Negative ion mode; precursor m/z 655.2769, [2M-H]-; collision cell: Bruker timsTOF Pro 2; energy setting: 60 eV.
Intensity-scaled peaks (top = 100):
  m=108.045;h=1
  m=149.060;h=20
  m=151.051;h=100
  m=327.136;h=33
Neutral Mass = 328.1423
Formula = C18H20N2O4
Smiles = C(=O)(NC(C)C(Cc1ccccc1)C(=O)O)c1ccn(C)c(=O)c1
